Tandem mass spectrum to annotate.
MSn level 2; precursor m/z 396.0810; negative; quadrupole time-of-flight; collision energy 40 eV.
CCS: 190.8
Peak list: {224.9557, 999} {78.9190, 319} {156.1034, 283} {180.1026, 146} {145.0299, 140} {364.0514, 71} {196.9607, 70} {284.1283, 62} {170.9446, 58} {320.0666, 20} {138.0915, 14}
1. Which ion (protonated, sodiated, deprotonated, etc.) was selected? [M-H]-
2. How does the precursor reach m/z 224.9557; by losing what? C9H17NO2
3. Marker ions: 78.9190 = bromide
4. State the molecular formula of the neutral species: C18H24BrNO4
5. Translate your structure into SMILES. COc1ccc(Br)cc1CCC(=O)N1CCCC(CCC(=O)O)C1
